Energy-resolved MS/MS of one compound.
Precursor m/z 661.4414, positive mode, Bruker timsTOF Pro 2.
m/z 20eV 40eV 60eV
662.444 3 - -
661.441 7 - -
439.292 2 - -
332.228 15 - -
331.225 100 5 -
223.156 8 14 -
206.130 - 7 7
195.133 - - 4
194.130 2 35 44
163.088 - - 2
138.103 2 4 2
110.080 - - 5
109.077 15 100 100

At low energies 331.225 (C17H27N6O+) dominates the spectrum; 109.077 (C6H9N2+) does so at high energies.
- Determine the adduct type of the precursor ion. [2M+H]+
- MS2 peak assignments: 331.225 C17H27N6O+, 223.156 C11H19N4O+, 194.130 C10H16N3O+, 109.077 C6H9N2+
- MolecularFormula: C17H26N6O
- Structural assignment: Cc1n[nH]c(C)c1CNCC1CCC(=O)N(C)C1c1cnn(C)c1
